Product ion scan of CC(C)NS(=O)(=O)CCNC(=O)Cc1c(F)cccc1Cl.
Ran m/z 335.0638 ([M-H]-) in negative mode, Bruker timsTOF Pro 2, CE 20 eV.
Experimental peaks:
ms2 = {122.0278: 29, 136.0430: 6, 143.0066: 24, 148.0426: 2, 165.0702: 18, 166.0062: 100, 191.0495: 28, 192.0214: 5, 208.0172: 40, 315.0590: 29, 335.0637: 8}
CCS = 173.7
